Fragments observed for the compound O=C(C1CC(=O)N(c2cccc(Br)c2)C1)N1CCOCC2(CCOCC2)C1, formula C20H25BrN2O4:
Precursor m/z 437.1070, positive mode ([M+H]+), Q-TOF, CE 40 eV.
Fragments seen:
LARGE	183.9764
MEDIUM	126.0559, 226.1446, 254.1399
SMALL	128.0716, 172.1344, 237.9873, 437.1087
CCS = 196.8
